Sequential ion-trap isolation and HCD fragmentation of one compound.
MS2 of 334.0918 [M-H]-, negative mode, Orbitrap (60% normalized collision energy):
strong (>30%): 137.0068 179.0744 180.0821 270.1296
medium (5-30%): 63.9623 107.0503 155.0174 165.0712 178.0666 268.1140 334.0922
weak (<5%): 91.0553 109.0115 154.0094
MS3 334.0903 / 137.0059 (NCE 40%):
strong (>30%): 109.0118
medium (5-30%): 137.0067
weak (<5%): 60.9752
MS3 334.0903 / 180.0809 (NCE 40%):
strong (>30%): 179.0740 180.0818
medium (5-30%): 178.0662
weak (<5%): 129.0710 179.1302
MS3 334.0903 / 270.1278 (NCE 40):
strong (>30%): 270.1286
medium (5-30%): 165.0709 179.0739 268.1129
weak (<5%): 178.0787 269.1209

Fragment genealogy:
C20H16NO2S-, minus C13H11NO gives C7H5OS-
C20H16NO2S-, minus C7H6O2S gives C13H10N-
Question: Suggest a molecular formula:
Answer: C20H17NO2S
Question: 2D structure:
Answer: Cc1ccccc1S(=O)(=O)Nc1ccc2c(c1)Cc1ccccc1-2
Question: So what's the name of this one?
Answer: N-(9H-fluoren-2-yl)-2-methylbenzenesulfonamide
